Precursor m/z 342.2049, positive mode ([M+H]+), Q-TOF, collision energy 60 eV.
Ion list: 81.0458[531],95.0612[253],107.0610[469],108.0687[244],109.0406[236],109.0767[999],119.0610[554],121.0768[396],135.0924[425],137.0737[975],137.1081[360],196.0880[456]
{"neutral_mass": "341.1964", "precursor_ion": "C17H24N7O+", "fragments": "137.0737 C7H9N2O+, 119.0610 C7H7N2+, 109.0767 C6H9N2+", "formula": "C17H23N7O", "rdbe": "10", "groups": "aniline nitrogen; imidazole; pyrimidine", "name": "N-[(2S,3S)-2-(1-ethyl-1H-imidazol-2-yl)oxolan-3-yl]-5-propyl-[1,2,4]triazolo[1,5-a]pyrimidin-7-amine", "smiles": "CCCc1cc(NC2CCOC2c2nccn2CC)n2ncnc2n1"}
